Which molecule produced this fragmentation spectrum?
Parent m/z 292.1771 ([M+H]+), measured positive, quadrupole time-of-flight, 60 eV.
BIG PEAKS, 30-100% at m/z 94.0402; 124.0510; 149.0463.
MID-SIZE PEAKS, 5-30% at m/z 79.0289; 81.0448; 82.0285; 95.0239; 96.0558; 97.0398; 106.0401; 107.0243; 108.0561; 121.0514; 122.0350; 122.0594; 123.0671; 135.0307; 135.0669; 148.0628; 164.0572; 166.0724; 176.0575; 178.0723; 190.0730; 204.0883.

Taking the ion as [M+H]+, the neutral mass is 292.1771 - 1.0073 = 291.1698 Da.
Searched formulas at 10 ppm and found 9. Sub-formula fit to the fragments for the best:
C14H21N5O2 +1.0 ppm, 100%
C9H22ClN9 +4.0 ppm, 72%
C12H26N3O3P -4.7 ppm, 57%
C13H25NO6 +5.6 ppm, 47%
C12H20F3N5 +9.4 ppm, 86%
We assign C14H21N5O2, which fits the MS/MS peaks best (+1.0 ppm; RDBE = 7).
Fragment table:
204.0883 C9H10N5O+, loss of C5H12O
190.0730 C8H8N5O+, loss of C6H14O
178.0723 C7H8N5O+, loss of C7H14O
176.0575 C7H6N5O+, loss of C7H16O
166.0724 C6H8N5O+, loss of C8H14O
149.0463 C6H5N4O+, loss of C8H17NO
135.0307 C5H3N4O+, loss of C9H19NO
123.0671 C5H7N4+, loss of C9H15NO2
121.0514 C5H5N4+, loss of C9H17NO2
Observed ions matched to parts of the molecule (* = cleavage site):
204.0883 *C(CC)N(*)c1nc2c(cnn2C)c(=O)[nH]1
178.0723 *CN(*)c1nc2c(cnn2C)c(=O)[nH]1
176.0575 *CN(*)c1nc2c(cnn2C)c(=O)[nH]1
166.0724 *N(*)c1nc2c(cnn2C)c(=O)[nH]1
Spectrum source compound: CCC1CN(c2nc3c(cnn3C)c(=O)[nH]2)C(CC)CO1, C14H21N5O2.
